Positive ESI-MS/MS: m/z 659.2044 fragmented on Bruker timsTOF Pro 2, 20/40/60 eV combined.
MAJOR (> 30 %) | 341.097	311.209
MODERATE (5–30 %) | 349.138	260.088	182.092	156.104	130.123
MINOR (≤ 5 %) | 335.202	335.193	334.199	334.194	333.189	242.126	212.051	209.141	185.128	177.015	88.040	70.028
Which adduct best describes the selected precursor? [2M+Na]+
Molecular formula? C13H22N2O3S2
Major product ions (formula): 341.097 C13H22N2NaO3S2+
Please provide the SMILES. CC(C)N(C)S(=O)(=O)N1CC(CO)C(c2ccsc2)C1
